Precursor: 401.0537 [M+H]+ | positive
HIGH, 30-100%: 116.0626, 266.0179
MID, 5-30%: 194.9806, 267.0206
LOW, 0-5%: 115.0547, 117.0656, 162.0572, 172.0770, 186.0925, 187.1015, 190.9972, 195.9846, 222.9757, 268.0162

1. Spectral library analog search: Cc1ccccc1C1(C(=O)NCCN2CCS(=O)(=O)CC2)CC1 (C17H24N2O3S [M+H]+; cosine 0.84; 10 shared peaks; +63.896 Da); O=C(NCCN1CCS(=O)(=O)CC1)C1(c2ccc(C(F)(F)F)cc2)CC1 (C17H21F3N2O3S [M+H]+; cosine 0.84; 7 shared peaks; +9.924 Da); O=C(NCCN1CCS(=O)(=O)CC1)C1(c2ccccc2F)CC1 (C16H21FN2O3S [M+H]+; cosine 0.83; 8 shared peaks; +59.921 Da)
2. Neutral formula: C16H21BrN2O3S
3. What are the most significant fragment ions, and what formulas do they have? 266.0179 C12H13BrNO+; 194.9806 C9H8Br+; 116.0626 C9H8+
4. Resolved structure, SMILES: O=C(NCCN1CCS(=O)(=O)CC1)C1(c2ccccc2Br)CC1
5. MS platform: Bruker timsTOF Pro 2
6. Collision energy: 40 eV
7. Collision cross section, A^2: 184.8
